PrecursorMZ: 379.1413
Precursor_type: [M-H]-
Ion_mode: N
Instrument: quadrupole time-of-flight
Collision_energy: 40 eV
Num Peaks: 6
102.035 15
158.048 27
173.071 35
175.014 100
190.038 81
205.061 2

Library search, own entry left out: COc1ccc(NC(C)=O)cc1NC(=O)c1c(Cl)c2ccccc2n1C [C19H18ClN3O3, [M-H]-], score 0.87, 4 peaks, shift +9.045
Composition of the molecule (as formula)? C20H20N4O4
PRECURSOR_FORMULA: C20H19N4O4-
Which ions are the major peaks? 190.038 C9H6N2O3-, 173.071 C10H9N2O-, 158.048 C9H6N2O-, 102.035 C7H4N-
What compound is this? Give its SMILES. C(=O)(Cc1nn(C)c(=O)c2ccccc12)Nc1cc(NC(C)=O)ccc1OC
